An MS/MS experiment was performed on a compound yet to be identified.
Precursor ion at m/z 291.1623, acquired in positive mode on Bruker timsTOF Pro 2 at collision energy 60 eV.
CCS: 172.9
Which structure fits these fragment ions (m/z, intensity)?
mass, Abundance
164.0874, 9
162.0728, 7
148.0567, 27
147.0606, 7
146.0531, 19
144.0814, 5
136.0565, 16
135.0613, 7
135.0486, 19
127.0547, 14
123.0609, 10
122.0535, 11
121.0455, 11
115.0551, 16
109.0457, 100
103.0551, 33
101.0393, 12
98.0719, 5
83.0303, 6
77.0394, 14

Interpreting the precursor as [M+H]+ gives M = 291.1623 - 1.0073, i.e. 290.1550 Da.
Within 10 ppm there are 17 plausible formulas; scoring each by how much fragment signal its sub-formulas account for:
C12H20F2N4O2 -1.4 ppm, 53%
C15H19FN4O +2.5 ppm, 100%
C8H16F2N10 +7.8 ppm, 96%
Fragment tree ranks C15H19FN4O first (+2.5 ppm, RDBE 8).
Explained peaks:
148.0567 C9H7FN+, loss of C6H13N3O
146.0531 C10H7F+, loss of C5H13N4O
136.0565 C8H7FN+, loss of C7H13N3O
135.0486 C8H6FN+, loss of C7H14N3O
127.0547 C10H7+, loss of C5H13FN4O
123.0609 C8H8F+, loss of C7H12N4O
122.0535 C8H7F+, loss of C7H13N4O
121.0455 C8H6F+, loss of C7H14N4O
109.0457 C7H6F+, loss of C8H14N4O; fluorobenzyl
Give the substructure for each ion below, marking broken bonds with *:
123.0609 *CC(*)c1cccc(F)c1
122.0535 *CC(*)c1cccc(F)c1
121.0455 *CC(*)c1cccc(F)c1
109.0457 *C(*)c1cccc(F)c1
Assigned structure CCn1nncc1CN1CCOC(c2cccc(F)c2)C1; molecular formula C15H19FN4O.
